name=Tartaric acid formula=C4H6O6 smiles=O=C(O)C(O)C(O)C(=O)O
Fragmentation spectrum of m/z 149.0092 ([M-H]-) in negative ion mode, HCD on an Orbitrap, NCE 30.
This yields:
41.003 7 (C2HO-), 43.019 29 (C2H3O-), 44.998 9 (CHO2-), 59.013 45 (C2H3O2-), 72.993 100 (C2HO3-), 75.008 9 (C2H3O3-), 87.008 88 (C3H3O3-), 103.003 8 (C3H3O4-), 105.019 6 (C3H5O4-), 149.009 19 (C4H5O6-)
